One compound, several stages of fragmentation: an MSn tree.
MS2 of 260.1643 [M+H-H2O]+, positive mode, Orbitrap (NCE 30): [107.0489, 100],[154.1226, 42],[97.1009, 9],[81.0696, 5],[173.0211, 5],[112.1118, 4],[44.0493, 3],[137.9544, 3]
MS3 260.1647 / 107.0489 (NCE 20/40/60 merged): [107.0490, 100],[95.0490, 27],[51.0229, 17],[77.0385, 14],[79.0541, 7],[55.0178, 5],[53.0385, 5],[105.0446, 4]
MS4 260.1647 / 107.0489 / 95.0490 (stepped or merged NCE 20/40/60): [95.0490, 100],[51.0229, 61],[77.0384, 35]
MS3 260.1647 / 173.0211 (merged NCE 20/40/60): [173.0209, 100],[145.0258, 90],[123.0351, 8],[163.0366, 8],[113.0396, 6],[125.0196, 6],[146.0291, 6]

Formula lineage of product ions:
C16H22NO2+, minus C9H15NO gives C7H7O+, minus C gives C6H7O+
1. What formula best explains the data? C16H23NO3
2. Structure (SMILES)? O=C(CC1(O)CCCCC1)N(C)Cc1ccc(O)cc1
